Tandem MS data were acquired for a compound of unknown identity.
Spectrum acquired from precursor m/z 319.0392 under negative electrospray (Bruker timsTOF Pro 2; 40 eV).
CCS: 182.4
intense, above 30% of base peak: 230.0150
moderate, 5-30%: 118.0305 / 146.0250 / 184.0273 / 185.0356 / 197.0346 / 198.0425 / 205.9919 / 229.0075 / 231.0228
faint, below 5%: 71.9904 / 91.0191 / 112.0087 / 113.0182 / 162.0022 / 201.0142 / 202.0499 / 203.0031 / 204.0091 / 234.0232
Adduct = [M-H]-
Formula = C14H12N2O5S
Smiles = O=C(O)c1csc(CNC(=O)c2cccc3c2OCCO3)n1
Name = 2-{[(2,3-dihydro-1,4-benzodioxin-5-yl)formamido]methyl}-1,3-thiazole-4-carboxylic acid
